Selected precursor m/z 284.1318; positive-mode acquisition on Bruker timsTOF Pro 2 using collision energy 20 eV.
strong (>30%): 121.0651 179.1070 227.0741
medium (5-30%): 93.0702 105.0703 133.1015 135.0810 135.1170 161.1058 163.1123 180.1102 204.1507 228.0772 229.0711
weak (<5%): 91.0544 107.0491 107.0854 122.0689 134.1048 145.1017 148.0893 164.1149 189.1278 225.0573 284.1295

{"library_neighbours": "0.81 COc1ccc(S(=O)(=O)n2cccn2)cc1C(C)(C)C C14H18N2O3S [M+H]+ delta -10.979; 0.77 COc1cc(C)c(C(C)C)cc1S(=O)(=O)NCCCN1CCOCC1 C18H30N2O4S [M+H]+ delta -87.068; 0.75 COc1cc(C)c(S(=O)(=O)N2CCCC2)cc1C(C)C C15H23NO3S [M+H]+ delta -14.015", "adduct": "[M+H]+", "candidate_formulas": "C14H21NO3S (+1.1 ppm), C11H22FNO4S (-2.9 ppm), C9H16F3N5O2 (-3.8 ppm), C15H14FN5 (+4.2 ppm), C12H18FN5S (-7.7 ppm); 20 CHNOPSFCl formulas within 10 ppm", "formula": "C14H21NO3S", "diagnostic_ions": "91.0544 = benzyl/tropylium", "rdbe": "5", "smiles": "C=CCNS(=O)(=O)c1cc(C(C)C)c(C)cc1OC"}
